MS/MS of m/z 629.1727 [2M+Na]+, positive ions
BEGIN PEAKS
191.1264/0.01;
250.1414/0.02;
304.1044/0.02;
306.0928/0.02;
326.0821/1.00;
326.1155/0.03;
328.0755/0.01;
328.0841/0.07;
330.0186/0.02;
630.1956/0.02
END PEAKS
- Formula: C16H17NO3S
- Instrument: Bruker timsTOF Pro 2
- Collision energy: stepped 20/40/60 eV
- Collision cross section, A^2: 233.9
